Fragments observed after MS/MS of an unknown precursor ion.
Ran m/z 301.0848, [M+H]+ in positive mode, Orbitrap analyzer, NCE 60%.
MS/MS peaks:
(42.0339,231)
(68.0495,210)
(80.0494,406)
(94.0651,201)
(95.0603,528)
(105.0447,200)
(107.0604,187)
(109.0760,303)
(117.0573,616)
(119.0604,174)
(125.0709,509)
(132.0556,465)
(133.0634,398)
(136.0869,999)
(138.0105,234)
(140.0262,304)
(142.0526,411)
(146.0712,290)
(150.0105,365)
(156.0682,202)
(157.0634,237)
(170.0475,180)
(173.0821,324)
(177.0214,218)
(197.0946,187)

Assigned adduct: [M+H]+. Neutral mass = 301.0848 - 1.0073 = 300.0775 Da.
The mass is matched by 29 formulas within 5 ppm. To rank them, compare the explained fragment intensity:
C14H13N4O2P -0.3 ppm, 100%
C15H13ClN4O -0.9 ppm, 100%
C11H14FN4O3P -4.1 ppm, 100%
C12H14ClFN4O2 -4.7 ppm, 96%
Fragment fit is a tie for C15H13ClN4O and C14H13N4O2P. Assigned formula C15H13ClN4O (-0.9 ppm, RDBE 11).
Given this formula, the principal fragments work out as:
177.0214 C9H6ClN2+, loss of C6H8N2O
173.0821 C9H9N4+, loss of C6H5ClO
157.0634 C9H7N3+, loss of C6H7ClNO
142.0526 C9H6N2+, loss of C6H8ClN2O
95.0603 C5H7N2+, loss of C10H7ClN2O
80.0494 C5H6N+, loss of C10H8ClN3O
The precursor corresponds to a C15H13ClN4O species with structure Cc1cc(C)n(-c2nccnc2Oc2ccc(Cl)cc2)n1.
